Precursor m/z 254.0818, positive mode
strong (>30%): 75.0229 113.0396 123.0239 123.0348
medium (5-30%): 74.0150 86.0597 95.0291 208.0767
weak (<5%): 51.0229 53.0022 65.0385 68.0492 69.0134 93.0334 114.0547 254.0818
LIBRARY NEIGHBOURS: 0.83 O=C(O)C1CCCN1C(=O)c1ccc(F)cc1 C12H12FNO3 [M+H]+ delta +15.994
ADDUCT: [M+H]+
FORMULA: C12H12FNO4
SMILES: O=C(O)C1CC(O)CN1C(=O)c1ccc(F)cc1
INSTRUMENT: Orbitrap ID-X, MSn scans merged into one pseudo-MS2
COLLISION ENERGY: merged NCE 20/30/40/60
